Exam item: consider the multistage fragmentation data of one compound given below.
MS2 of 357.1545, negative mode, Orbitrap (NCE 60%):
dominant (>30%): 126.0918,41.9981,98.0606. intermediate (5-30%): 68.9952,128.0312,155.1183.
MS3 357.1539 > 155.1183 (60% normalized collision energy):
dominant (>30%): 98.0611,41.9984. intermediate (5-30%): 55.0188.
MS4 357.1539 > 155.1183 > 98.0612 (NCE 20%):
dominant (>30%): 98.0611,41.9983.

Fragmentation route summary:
C16H20F3N4O2- -(C8H5F3N2O)-> C8H15N2O- -(C3H7N)-> C5H8NO-
Q: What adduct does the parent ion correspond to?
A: [M-H]-
Q: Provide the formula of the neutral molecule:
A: C16H21F3N4O2
Q: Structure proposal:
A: c1(CNC(=O)NCC2(C(=O)NCC)CCC2)cnccc1C(F)(F)F
Q: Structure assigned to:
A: N-ethyl-1-{[({[4-(trifluoromethyl)pyridin-3-yl]methyl}carbamoyl)amino]methyl}cyclobutane-1-carboxamide
